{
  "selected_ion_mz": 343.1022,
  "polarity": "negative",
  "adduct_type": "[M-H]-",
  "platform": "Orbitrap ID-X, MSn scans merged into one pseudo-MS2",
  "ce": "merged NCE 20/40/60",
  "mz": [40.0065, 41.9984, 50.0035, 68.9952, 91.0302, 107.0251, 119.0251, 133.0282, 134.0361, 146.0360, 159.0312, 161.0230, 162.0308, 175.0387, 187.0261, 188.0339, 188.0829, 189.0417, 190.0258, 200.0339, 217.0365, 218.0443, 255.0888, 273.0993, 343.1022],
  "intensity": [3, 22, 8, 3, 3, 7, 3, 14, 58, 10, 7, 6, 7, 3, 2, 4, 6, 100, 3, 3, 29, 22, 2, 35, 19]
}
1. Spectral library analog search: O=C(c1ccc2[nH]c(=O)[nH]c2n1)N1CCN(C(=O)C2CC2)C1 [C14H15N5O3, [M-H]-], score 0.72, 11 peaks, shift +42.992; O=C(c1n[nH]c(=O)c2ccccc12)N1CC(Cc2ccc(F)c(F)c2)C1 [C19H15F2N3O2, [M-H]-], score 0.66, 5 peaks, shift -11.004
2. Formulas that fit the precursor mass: C14H15F3N4O3 (-0.4 ppm), C10H14F2N10S (+0.9 ppm), C10H21ClN4O7 (-1.2 ppm), C18H23Cl2FO (-4.4 ppm); 43 CHNOPSFCl formulas within 5 ppm
3. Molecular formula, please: C14H15F3N4O3
4. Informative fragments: 41.9984 = cyanate
5. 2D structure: CC1(C)CN(C(=O)c2cnc3[nH]c(=O)[nH]c3c2)CC(C(F)(F)F)O1
